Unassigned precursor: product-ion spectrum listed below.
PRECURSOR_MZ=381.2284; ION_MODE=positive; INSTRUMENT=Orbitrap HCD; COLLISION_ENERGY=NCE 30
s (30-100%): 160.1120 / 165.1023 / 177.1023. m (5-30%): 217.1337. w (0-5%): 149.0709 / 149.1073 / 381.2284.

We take [M+H]+, so the intact neutral weighs 381.2284 - 1.0073 = 380.2211 Da.
Of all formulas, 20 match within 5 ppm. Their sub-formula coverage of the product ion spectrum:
C22H28N4O2 -0.3 ppm, 100%
C19H29FN4O3 -3.3 ppm, 100%
C15H25FN10O +3.8 ppm, 100%
C20H33N2O3P -4.6 ppm, 100%
Rather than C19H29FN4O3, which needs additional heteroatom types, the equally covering C22H28N4O2 is selected (-0.3 ppm, RDBE 11).
Fragment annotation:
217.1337 C13H17N2O+, loss of C9H12N2O
177.1023 C10H13N2O+, loss of C12H16N2O
165.1023 C9H13N2O+, loss of C13H16N2O
160.1120 C11H14N+, loss of C11H15N3O2
Hence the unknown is CN(C)c1ccc(C2(C(=O)NCc3cccnc3N3CCOCC3)CC2)cc1, corresponding to C22H28N4O2.
